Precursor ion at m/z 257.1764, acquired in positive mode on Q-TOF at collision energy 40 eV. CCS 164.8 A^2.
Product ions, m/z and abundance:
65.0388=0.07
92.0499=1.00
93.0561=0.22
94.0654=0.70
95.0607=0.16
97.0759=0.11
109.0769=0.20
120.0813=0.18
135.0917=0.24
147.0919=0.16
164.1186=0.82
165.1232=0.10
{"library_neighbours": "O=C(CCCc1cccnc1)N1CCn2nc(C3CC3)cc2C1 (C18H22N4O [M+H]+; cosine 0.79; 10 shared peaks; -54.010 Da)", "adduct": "[M+H]+", "formula": "C15H20N4", "fragments": "164.1186 C9H14N3+, 94.0654 C6H8N+, 92.0499 C6H6N+", "name": "3-{[3-(5-methyl-1H-pyrazol-3-yl)piperidin-1-yl]methyl}pyridine", "smiles": "Cc1cc(C2CCCN(Cc3cccnc3)C2)n[nH]1"}
